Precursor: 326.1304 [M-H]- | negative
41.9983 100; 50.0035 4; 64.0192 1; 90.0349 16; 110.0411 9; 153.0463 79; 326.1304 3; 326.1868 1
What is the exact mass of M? 327.1383. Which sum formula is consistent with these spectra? C18H18FN3O2. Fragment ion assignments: 110.0411 C6H5FN-, 90.0349 C6H4N-, 41.9983 CNO-. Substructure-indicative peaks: 41.9983 = cyanate. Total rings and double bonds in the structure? 11. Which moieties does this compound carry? amide; urea; benzene ring; aryl fluoride. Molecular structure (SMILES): NC(=O)c1cc(NC(=O)NC2(Cc3ccccc3)CC2)ccc1F. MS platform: Orbitrap ID-X, MSn scans merged into one pseudo-MS2. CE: stepped or merged NCE 20/30/40/45/60.
